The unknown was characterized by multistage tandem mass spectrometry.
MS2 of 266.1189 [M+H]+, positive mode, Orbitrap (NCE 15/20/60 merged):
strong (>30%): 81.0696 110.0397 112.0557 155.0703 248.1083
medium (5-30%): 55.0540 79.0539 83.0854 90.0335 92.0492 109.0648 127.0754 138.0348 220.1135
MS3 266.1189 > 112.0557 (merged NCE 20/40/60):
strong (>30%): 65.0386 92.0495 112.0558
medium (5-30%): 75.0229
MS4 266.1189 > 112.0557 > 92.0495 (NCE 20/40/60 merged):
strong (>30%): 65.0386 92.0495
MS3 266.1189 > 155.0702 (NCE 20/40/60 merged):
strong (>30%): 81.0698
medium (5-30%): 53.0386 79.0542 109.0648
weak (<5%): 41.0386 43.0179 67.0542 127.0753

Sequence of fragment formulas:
C14H17FNO3+ -(C8H10O3)-> C6H7FN+ -(FH)-> C6H6N+
C14H17FNO3+ -(C6H6FN)-> C8H11O3+
{"formula": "C14H16FNO3", "smiles": "O=C(O)C1CCCCC1C(=O)Nc1ccccc1F"}
